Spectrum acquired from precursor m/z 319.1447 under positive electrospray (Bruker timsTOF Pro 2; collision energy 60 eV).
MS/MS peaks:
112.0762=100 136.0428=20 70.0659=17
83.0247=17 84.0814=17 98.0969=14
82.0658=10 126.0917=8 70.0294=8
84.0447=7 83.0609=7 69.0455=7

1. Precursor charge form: [M+H]+
2. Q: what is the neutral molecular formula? C12H22N4O4S
3. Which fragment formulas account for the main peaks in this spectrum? 136.0428 C4H10NO2S+, 126.0917 C7H12NO+, 112.0762 C6H10NO+, 98.0969 C6H12N+, 84.0814 C5H10N+, 83.0247 C3H3N2O+, 82.0658 C5H8N+, 70.0659 C4H8N+
4. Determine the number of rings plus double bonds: 4
5. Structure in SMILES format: CCS(=O)(=O)NCCN1CC(C)OC(c2nc(C)no2)C1
